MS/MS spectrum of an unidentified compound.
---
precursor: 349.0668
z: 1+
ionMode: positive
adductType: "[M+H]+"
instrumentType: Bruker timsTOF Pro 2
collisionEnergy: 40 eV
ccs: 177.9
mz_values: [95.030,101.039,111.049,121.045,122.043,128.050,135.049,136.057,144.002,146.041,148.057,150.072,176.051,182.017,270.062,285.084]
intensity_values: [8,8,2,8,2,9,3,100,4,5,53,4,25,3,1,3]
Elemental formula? C16H11ClF2N4O. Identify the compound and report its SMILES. Cc1c(C(=O)Nc2ccc(F)cc2Cl)nnn1-c1ccc(F)cc1.
